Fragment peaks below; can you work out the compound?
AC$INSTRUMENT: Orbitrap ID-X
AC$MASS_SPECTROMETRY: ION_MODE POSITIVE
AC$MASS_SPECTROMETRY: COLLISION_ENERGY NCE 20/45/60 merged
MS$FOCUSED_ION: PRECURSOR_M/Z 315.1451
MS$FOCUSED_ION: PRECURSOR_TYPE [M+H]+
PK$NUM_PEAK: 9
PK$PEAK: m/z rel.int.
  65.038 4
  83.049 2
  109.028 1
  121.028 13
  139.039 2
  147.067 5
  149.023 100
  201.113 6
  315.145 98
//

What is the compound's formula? C16H18N4O3. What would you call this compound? 7-(2H-1,3-BENZODIOXOLE-5-CARBONYL)-3-(PROPAN-2-YL)-5H,6H,7H,8H-[1,2,4]TRIAZOLO[4,3-A]PYRAZINE. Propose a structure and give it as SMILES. CC(C)c1nnc2n1CCN(C(=O)c1ccc3c(c1)OCO3)C2.
